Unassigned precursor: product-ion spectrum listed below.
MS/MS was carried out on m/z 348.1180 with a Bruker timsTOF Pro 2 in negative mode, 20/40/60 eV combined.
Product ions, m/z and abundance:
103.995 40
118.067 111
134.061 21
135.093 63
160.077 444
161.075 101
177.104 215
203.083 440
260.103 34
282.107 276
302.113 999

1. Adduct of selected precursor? [M+HCOO]-
2. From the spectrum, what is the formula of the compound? C13H16F3N3O2
3. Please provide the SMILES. CC(=O)Nc1cccc(C(C)NC(=O)NCC(F)(F)F)c1
